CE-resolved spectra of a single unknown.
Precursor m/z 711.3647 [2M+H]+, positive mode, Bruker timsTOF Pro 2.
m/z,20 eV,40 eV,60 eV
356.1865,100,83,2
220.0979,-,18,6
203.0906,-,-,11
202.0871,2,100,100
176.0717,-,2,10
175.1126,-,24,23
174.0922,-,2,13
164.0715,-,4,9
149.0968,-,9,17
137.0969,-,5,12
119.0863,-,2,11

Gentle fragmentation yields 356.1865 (C21H26NO4+) as the main ion, while stronger fragmentation makes 202.0871 (C12H12NO2+) the main ion.
fragments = 356.1865 C21H26NO4+, 220.0979 C12H14NO3+, 202.0871 C12H12NO2+, 175.1126 C12H15O+, 174.0922 C11H12NO+, 149.0968 C10H13O+, 137.0969 C9H13O+, 119.0863 C9H11+
formula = C21H25NO4
smiles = Cc1ccc(C)c(OCC(O)COc2ccc3c(c2)NC(=O)CC3)c1C
